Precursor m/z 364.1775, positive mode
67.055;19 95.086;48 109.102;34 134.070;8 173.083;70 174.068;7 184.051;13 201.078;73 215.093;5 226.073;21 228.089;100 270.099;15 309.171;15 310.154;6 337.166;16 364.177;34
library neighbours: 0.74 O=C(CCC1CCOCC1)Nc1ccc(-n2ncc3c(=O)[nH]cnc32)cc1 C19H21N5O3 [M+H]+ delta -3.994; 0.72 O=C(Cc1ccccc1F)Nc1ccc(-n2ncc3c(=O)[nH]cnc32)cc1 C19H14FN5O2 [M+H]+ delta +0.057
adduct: [M+H]+
candidate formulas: C17H30FNO2S2 (+0.1 ppm), C14H26ClF4N3O (+0.5 ppm), C20H21N5O2 (+1.9 ppm), C20H29NOS2 (+3.2 ppm), C14H23F2N5O4 (-4.4 ppm); 57 CHNOPSFCl formulas within 10 ppm
formula: C20H21N5O2
fragments: 270.099 C13H12N5O2+, 228.089 C11H10N5O+, 226.073 C11H8N5O+, 109.102 C8H13+, 95.086 C7H11+, 67.055 C5H7+
rdbe: 13
smiles: O=C(CC1CC2CCC1C2)Nc1ccc(-n2ncc3c(=O)[nH]cnc32)cc1
instrument: Bruker timsTOF Pro 2
collision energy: 40 eV
ccs: 201.6
